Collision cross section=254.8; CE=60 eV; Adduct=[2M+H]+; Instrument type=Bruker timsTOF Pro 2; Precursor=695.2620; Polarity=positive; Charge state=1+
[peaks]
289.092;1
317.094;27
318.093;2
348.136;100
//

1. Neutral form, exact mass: 347.1270
2. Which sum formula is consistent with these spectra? C20H17N3O3
3. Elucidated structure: c1cc(Oc2cccc(C(=O)Nc3cccc(C(=O)NC)c3)c2)ccn1
